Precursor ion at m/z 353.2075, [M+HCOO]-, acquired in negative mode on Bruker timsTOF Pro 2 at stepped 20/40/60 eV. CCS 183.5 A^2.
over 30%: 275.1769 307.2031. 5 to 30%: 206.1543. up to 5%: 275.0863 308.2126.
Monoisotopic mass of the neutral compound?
308.2100
Formulas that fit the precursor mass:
C12H29ClN6O (+0.5 ppm), C17H28N2O3 (-2.3 ppm), C10H25FN8O2 (+2.7 ppm), C13H32N4S2 (+8.0 ppm); 14 CHNOPSFCl formulas within 10 ppm
What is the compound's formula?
C17H28N2O3
Deduced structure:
C1C2(C)CC3CC(C)(C2)CC1(C(=O)NC(COC)C(N)=O)C3
Which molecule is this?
2-[(3,5-dimethyladamantan-1-yl)formamido]-3-methoxypropanamide
